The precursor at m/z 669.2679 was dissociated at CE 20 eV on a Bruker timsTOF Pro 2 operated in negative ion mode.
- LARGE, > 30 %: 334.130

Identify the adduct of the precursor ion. [2M-H]-
Based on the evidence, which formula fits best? C17H21NO6
Major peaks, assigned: 334.130 C17H20NO6-
